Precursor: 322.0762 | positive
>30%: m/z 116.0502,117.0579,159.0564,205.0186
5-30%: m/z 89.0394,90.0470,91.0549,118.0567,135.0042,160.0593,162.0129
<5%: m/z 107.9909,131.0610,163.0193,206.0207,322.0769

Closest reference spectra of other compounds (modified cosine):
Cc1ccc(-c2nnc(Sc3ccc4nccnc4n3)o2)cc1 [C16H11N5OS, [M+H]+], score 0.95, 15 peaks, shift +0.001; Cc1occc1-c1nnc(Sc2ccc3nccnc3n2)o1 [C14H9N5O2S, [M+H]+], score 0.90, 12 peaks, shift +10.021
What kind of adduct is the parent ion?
[M+H]+
Calculate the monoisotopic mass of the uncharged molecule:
321.0684
Q: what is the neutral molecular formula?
C16H11N5OS
Assigned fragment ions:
162.0129 C7H4N3S+, 159.0564 C9H7N2O+, 90.0470 C7H6+
Structural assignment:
Cc1ccccc1-c1nnc(Sc2ccc3nccnc3n2)o1
Instrument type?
Bruker timsTOF Pro 2
Collision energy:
20/40/60 eV combined
CCS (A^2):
171.2
